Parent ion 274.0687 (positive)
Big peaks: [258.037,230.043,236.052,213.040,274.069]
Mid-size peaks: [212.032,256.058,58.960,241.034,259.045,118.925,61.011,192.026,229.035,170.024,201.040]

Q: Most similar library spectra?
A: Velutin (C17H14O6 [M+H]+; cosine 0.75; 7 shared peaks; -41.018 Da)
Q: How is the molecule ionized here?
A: [M+H]+
Q: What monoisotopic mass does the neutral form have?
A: 273.0613
Q: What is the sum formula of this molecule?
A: C12H10F3NO3
Q: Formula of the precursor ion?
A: C12H11F3NO3+
Q: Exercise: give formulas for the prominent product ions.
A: 259.045 C11H8F3NO3+, 258.037 C11H7F3NO3+, 256.058 C12H9F3NO2+, 241.034 C11H6F3NO2+, 236.052 C12H8F2NO2+, 230.043 C10H7F3NO2+, 213.040 C10H6F3NO+, 212.032 C10H5F3NO+
Q: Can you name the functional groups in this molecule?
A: methoxy, benzene ring, pyridine, trifluoromethyl
Q: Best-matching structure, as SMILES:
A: COc1cc2[nH]c(=O)cc(C(F)(F)F)c2cc1OC
Q: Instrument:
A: Orbitrap ID-X
Q: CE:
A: NCE 60
